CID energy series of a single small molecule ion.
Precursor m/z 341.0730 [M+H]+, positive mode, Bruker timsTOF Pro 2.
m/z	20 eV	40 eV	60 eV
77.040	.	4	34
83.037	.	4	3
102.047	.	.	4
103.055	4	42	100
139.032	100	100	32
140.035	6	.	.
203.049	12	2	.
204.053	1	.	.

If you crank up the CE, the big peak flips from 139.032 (C8H8Cl+) to 103.055 (C8H7+).
{"fragments": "139.032 C8H8Cl+, 103.055 C8H7+, 77.040 C6H5+", "formula": "C15H17ClN2O3S", "smiles": "CC(c1ccc(Cl)cc1)N(C1CC1)S(=O)(=O)Cc1ccno1"}
